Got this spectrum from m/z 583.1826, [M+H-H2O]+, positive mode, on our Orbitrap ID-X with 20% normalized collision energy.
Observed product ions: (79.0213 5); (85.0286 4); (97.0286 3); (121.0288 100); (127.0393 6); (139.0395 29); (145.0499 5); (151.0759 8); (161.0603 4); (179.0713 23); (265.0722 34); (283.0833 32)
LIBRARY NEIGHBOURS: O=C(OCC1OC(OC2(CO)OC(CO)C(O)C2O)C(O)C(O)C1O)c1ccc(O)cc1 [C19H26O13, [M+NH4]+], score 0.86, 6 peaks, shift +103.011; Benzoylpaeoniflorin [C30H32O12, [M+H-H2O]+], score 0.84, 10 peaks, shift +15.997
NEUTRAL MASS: 600.1843
FORMULA: C30H32O13
CLASS: Lipids and lipid-like molecules > Prenol lipids
NP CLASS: Terpenoids > Monoterpenoids
NAME: mudanpioside C
SMILES: c1(C(=O)OCC2OC(OC34CC5C6(O)CC3(C)OC(O6)C54COC(=O)c3ccccc3)C(O)C(O)C2O)ccc(O)cc1
MAIN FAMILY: Paeoniaceae
